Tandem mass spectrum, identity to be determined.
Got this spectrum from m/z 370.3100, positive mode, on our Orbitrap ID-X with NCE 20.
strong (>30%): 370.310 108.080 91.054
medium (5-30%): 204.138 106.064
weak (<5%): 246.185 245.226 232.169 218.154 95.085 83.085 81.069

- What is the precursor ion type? [M+H]+
- Proposed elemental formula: C25H39NO
- Compound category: Fatty Acyls
- Elucidated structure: CCCCCC=CCC=CCCCCCCCC(=O)NCc1ccccc1
- Assigned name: N-Benzyl Linoleamide
- Which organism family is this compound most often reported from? Brassicaceae
